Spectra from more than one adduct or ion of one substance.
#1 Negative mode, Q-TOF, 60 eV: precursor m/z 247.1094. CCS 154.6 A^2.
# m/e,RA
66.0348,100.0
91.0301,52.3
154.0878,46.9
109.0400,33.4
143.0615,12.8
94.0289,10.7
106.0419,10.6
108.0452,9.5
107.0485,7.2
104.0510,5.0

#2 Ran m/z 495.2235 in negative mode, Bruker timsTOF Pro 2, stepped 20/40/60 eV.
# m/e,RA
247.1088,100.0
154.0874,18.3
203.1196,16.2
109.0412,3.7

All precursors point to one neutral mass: 248.1167 from 247.1094 as [M-H]-; 248.1154 from 495.2235 as [2M-H]-.
formula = C13H16N2O3
fragments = from the [2M-H]- precursor, 247.1088 C13H15N2O3-, 203.1196 C12H15N2O-, 154.0874 C8H12NO2-, 109.0412 C5H5N2O-
smiles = C1(C(=O)O)CC12CCN(C(=O)c1ccc[nH]1)CC2
